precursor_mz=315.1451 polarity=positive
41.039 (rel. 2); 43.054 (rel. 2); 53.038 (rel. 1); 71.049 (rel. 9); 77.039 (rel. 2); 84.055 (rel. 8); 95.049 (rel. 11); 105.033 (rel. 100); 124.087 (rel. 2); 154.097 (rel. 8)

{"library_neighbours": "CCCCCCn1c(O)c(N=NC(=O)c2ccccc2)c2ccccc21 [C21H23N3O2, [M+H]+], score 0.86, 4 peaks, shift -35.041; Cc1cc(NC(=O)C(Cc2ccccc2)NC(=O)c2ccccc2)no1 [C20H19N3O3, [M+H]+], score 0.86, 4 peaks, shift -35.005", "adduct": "[M+H]+", "neutral_mass": "314.1379", "candidate_formulas": "C16H18N4O3 (-0.2 ppm), C8H20ClFN8O2 (-1.1 ppm), C11H19ClN8O (+2.5 ppm), C11H27ClN4S2 (+4.0 ppm); 21 CHNOPSFCl formulas within 5 ppm", "formula": "C16H18N4O3", "smiles": "O=C(CNC(=O)c1ccccc1)Nc1cnn(C2CCOC2)c1", "instrument": "Orbitrap ID-X", "collision_energy": "NCE 60%"}
